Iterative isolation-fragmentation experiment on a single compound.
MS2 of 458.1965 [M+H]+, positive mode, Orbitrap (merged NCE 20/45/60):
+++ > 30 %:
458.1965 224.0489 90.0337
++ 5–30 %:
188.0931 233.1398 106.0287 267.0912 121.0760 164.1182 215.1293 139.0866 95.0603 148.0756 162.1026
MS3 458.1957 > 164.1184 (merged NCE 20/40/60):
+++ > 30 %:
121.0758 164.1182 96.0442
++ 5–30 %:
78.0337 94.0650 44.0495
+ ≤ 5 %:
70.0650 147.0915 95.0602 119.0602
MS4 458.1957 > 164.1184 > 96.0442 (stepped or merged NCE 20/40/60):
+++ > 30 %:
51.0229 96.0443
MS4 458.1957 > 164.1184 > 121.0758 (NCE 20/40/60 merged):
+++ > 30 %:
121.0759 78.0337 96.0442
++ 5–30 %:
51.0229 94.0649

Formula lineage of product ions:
C21H28N7O3S+ -(C12H14N4O3S)-> C9H14N3+ -(C2H5N)-> C7H9N2+
1. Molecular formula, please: C21H27N7O3S
2. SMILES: n1ccccc1N1CCN(C(=O)CN(C)S(=O)(=O)c2ccc3c(c2)nnn3C(C)C)CC1
